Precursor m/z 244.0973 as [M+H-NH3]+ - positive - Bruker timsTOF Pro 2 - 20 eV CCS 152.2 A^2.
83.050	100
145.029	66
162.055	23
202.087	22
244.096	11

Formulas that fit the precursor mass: C14H16N2O3 (+1.8 ppm), C11H20ClF3O (+4.2 ppm), C7H13FN8O2 (+7.8 ppm), C14H16F4 (-8.6 ppm); 18 CHNOPSFCl formulas within 10 ppm
Best-fit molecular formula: C14H16N2O3
Determine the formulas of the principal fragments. 202.087 C12H12NO2+; 162.055 C9H8NO2+; 145.029 C9H5O2+; 83.050 C5H7O+
What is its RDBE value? 8
Structure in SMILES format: CC(C)(CC(N)=O)NC(=O)c1coc2ccccc12
